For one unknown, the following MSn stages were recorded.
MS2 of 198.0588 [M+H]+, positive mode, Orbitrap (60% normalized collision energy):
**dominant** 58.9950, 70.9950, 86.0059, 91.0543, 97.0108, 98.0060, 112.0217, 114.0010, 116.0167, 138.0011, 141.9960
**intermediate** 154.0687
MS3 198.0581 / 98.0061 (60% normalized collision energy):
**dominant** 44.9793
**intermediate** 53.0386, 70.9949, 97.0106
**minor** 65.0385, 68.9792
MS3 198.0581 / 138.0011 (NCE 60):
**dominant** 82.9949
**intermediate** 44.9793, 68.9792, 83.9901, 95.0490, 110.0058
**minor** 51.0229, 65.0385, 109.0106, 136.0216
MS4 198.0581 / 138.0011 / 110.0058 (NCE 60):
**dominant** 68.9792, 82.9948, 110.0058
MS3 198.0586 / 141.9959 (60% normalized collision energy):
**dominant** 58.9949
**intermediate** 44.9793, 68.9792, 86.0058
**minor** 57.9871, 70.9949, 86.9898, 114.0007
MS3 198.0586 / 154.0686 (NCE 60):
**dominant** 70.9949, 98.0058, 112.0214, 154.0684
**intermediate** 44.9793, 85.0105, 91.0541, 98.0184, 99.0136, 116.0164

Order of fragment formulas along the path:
C9H12NO2S+, minus C5H8O2 gives C4H4NS+
C9H12NO2S+, minus C3H8O gives C6H4NOS+, minus CO gives C5H4NS+
C9H12NO2S+, minus C4H8 gives C5H4NO2S+
C9H12NO2S+, minus CO2 gives C8H12NS+
{"formula": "C9H11NO2S", "smiles": "O=C(O)c1scnc1C1CCCC1"}
